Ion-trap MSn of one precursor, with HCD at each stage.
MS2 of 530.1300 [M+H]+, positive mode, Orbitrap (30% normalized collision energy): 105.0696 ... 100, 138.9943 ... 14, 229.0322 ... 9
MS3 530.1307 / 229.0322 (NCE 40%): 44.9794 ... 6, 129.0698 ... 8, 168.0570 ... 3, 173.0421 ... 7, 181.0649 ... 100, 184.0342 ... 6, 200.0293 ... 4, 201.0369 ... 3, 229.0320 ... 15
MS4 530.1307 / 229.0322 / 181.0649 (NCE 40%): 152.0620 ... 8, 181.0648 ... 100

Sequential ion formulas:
C29H25ClN3O3S+, minus C16H16ClN3O gives C13H9O2S+, minus OS gives C13H9O+
formula: C29H24ClN3O3S
smiles: Cc1ccc(CN(Cc2ccc(-c3ccccc3S(=O)(=O)NC#N)cc2)C(=O)c2ccccc2Cl)cc1
